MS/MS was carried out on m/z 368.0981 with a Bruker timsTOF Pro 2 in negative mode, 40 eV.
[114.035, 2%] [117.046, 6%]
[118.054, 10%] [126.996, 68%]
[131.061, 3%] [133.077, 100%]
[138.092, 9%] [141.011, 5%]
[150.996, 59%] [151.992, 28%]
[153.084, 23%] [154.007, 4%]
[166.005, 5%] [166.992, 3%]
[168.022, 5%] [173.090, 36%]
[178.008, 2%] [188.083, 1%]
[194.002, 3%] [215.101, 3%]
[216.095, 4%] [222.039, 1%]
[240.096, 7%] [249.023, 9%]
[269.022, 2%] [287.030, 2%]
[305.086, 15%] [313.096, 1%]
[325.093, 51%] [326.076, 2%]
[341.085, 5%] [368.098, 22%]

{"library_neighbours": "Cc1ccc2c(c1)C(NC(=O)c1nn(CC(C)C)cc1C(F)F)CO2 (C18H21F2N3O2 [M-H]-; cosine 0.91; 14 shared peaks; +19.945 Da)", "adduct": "[M-H]-", "formula": "C17H18ClF2N3O2", "groups": "amide, benzene ring, pyrazole, aryl chloride", "smiles": "CC(C)Cn1cc(C(F)F)c(C(=O)NC2COc3c(Cl)cccc32)n1", "name": "N-(7-chloro-2,3-dihydro-1-benzofuran-3-yl)-4-(difluoromethyl)-1-(2-methylpropyl)-1H-pyrazole-3-carboxamide"}
